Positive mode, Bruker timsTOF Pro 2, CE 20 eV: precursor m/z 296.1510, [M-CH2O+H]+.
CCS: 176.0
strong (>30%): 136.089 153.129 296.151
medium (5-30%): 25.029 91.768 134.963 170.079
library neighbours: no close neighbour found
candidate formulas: C17H19N5O2 (+1.3 ppm), C11H25Cl2N7 (-1.7 ppm), C14H23ClF3N3 (+3.2 ppm), C9H23N7O4S (+3.3 ppm), C12H19F4N5O (+5.3 ppm); 31 CHNOPSFCl formulas within 10 ppm
formula: C17H19N5O2
groups: amide, methoxy, nitrile, benzene ring, pyrrolidine
smiles: c1cc(CC(=O)N2CC(OC)CC2c2nc(C)n[nH]2)ccc1C#N
